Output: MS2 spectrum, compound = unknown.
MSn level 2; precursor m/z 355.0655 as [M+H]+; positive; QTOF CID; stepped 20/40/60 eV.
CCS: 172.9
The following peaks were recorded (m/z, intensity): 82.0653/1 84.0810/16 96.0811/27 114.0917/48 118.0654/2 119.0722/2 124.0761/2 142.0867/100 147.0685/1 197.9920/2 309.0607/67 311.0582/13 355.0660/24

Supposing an [M+H]+ ion, M works out to 355.0655 - 1.0073 = 354.0582 Da.
Allowing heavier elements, C15H19BrN2O3 fits at +0.9 ppm (RDBE 7).
Candidate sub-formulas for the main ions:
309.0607 C14H18BrN2O+, loss of formic acid (or H2O + CO) (CH2O2)
142.0867 C7H12NO2+, loss of C8H8BrNO
114.0917 C6H12NO+, loss of C9H8BrNO2
96.0811 C6H10N+, loss of C9H10BrNO3
84.0810 C5H10N+, loss of C10H10BrNO3
Conclusion: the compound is Cc1ccc(NC(=O)CN2CCCC2(C)C(=O)O)c(Br)c1, formula C15H19BrN2O3.
